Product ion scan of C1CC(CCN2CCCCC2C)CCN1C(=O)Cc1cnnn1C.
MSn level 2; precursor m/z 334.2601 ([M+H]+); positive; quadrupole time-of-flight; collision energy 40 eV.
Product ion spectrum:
major (30-100%): 112.113	194.191	207.150	306.255 | moderate (5-30%): 96.045	98.061	237.197	265.228	334.262 | minor (0-5%): 124.113	125.072	166.124
